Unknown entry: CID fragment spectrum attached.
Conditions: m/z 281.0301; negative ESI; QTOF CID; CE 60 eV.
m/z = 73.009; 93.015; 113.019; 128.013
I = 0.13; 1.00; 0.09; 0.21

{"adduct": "[M-H]-", "neutral_mass": "282.0371", "precursor_ion": "C13H8ClF2N2O-", "fragments": "128.013 C8H2NO-, 113.019 C6H3F2-, 93.015 C6H2F-", "formula": "C13H9ClF2N2O", "groups": "amide; benzene ring; pyridine; aryl fluoride; aryl chloride", "smiles": "O=C(NCc1ccc(F)cc1F)c1ccncc1Cl", "name": "3-chloro-N-[(2,4-difluorophenyl)methyl]pyridine-4-carboxamide"}
